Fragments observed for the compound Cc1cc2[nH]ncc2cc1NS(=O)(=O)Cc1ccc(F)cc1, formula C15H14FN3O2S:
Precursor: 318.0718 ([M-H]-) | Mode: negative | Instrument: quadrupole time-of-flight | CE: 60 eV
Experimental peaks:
63.961   46 O2S-
78.033   13
117.044   13 C7H5N2-
117.047   20
117.058   13
143.048   8
144.056   26 C8H6N3-
145.063   100
